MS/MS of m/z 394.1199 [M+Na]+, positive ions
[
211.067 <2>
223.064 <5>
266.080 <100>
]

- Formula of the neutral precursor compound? C19H21N3O3S
- Which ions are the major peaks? 266.080 C14H13NNaO3+
- Functional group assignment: amide, benzene ring, indole, thiazole
- Report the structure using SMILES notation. CCOc1cc2c(c3[nH]c(C(=O)N(C)Cc4cscn4)cc13)OC(C)C2
- MS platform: Bruker timsTOF Pro 2
- Energy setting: 40 eV
- Collision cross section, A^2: 205.7
